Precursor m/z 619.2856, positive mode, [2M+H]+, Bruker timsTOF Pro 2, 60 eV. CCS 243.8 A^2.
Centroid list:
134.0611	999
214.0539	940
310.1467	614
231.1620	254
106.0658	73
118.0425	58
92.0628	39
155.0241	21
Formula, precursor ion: C32H47N2O6S2+. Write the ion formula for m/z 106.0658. C7H8N+. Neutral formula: C16H23NO3S. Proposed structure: CS(=O)(=O)Cc1ccc(C(=O)NC2CCCCCC2)cc1.
